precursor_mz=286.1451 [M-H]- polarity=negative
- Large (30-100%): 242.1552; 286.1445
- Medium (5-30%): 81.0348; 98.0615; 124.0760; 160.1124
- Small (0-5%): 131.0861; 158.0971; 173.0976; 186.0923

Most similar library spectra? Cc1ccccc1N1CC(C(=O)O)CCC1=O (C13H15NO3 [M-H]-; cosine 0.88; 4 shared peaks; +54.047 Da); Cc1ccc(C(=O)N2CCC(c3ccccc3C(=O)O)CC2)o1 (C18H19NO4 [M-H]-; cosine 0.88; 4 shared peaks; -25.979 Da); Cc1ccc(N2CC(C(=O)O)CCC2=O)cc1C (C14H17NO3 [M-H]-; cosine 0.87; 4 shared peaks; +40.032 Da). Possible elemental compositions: C17H21NO3 (+0.8 ppm), C7H19F2N7O3 (+2.2 ppm), C12H22ClN5O (+3.8 ppm), C12H21F4NO2 (+5.3 ppm); 16 CHNOPSFCl formulas within 10 ppm. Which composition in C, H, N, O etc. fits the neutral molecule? C17H21NO3. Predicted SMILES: O=C(O)c1ccccc1C1CCN(C(=O)CC2CC2)CC1. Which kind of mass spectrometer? Bruker timsTOF Pro 2. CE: stepped 20/40/60 eV. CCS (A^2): 177.5.
